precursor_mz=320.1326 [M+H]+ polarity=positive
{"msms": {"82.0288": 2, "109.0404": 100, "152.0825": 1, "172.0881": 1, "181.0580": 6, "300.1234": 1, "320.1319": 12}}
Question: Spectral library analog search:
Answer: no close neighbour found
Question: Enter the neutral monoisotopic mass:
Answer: 319.1245
Question: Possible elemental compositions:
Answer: C12H16F3N5O2 (-0.9 ppm), C15H15F2N5O (+2.7 ppm), C14H19F2NO5 (+6.9 ppm), C12H25ClF2NO2P (-8.2 ppm); 39 CHNOPSFCl formulas within 10 ppm
Question: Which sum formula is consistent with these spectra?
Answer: C15H15F2N5O
Question: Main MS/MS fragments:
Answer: 181.0580 C9H7F2N2+; 109.0404 C5H5N2O+
Question: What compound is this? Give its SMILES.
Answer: c12ccccc1n(C(F)F)c(CN(C)C(=O)c1cnn(C)c1)n2
Question: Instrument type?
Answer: Bruker timsTOF Pro 2
Question: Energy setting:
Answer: stepped 20/40/60 eV
Question: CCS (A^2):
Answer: 169.5
